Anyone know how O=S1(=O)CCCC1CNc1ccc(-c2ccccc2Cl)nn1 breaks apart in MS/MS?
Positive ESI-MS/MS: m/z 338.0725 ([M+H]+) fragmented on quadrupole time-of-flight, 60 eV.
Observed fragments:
ProductMz | norm. int.
115.055 | 49
136.008 | 42
177.034 | 80
178.031 | 64
189.022 | 50
206.048 | 80
230.049 | 100
246.080 | 63
